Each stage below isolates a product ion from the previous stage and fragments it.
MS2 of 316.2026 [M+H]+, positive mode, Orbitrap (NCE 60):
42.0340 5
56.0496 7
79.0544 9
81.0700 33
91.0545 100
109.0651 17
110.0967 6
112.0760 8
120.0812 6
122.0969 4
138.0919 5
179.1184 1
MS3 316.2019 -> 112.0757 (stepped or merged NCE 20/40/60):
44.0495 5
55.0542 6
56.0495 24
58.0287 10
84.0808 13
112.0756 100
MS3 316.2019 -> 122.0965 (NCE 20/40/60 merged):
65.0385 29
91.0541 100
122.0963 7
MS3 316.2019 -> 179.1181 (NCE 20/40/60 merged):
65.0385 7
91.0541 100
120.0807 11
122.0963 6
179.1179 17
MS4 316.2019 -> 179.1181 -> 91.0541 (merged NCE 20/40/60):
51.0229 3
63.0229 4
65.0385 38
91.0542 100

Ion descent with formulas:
C18H26N3O2+ -(C12H16N2O)-> C6H10NO+
C18H26N3O2+ -(C10H14N2O2)-> C8H12N+
C18H26N3O2+ -(C8H11NO)-> C10H15N2O+ -(C3H8N2O)-> C7H7+
- Neutral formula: C18H25N3O2
- Compound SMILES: CN(Cc1ccccc1)C(=O)CNC(=O)C1CC12CCNCC2
